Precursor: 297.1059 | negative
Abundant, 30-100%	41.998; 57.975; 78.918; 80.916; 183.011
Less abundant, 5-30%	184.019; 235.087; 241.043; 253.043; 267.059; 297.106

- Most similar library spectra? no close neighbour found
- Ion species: [M-H]-
- Predicted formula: C17H18N2OS
- Which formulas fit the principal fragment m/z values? 267.059 C15H11N2OS-; 241.043 C13H9N2OS-; 41.998 CNO-
- List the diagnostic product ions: 41.998 = cyanate
- Report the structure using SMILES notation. CSc1nc(=O)c2c([nH]1)-c1ccccc1CC21CCCC1
- Instrument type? Orbitrap ID-X
- Which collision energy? NCE 60%
